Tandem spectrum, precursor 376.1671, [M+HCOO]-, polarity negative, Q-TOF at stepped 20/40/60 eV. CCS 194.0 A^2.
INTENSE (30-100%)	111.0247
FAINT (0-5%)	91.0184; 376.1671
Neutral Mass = 331.1696
Candidate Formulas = C18H22FN3O2 (-2.1 ppm), C15H23F2N3O3 (-5.6 ppm), C14H18FN9 (+6.0 ppm), C18H25N3OS (-8.9 ppm), C12H24F3N3O4 (-9.0 ppm); 34 CHNOPSFCl formulas within 10 ppm
Formula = C18H22FN3O2
Precursor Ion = C19H23FN3O4-
Fragments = 111.0247 C6H4FO-; 91.0184 C6H3O-
Smiles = CCC(NC(=O)NC(C)COc1ccccc1F)c1ccncc1
